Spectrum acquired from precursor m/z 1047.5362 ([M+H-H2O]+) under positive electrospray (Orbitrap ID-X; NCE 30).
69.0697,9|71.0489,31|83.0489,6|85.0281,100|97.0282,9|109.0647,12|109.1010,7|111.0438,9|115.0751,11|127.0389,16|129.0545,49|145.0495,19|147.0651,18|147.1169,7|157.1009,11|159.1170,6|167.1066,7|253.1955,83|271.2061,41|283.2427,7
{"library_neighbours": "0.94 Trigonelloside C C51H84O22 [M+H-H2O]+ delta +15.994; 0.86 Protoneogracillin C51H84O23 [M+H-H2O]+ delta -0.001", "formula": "C51H84O23", "precursor_ion": "C51H83O22+", "fragments": "147.0651 C6H11O4+; 145.0495 C6H9O4+; 129.0545 C6H9O3+; 127.0389 C6H7O3+; 97.0282 C5H5O2+; 85.0281 C4H5O2+; 71.0489 C4H7O+; 69.0697 C5H9+", "np_class": "Terpenoids; Steroids", "smiles": "CC(CCC1(O)OC2CC3C4CC=C5CC(OC6OC(CO)C(OC7OC(CO)C(O)C(O)C7O)C(O)C6OC6OC(C)C(O)C(O)C6O)CCC5(C)C4CCC3(C)C2C1C)COC1OC(CO)C(O)C(O)C1O", "name": "Protodeltonin", "reported_from": "Balanites aegyptiaca, Trigonella foenum-graecum, Dioscorea sinoparviflora, Dioscorea saxatilis and 4 more"}
